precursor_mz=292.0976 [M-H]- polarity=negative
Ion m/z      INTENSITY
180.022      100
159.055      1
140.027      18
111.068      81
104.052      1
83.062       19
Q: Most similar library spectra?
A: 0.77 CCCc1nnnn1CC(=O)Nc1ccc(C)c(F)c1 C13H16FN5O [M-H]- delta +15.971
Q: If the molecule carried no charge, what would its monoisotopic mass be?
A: 293.1043
Q: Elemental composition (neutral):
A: C13H16ClN5O
Q: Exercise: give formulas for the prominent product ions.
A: 180.022 C9H7ClNO-; 140.027 C7H7ClN-; 111.068 C4H7N4-
Q: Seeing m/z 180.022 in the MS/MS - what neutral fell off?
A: C4H8N4
Q: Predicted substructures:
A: amide; benzene ring; aryl chloride
Q: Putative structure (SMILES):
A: Cc1ccc(NC(=O)Cn2nnnc2C(C)C)c(Cl)c1
Q: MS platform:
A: Bruker timsTOF Pro 2
Q: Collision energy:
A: 40 eV
Q: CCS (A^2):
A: 168.6
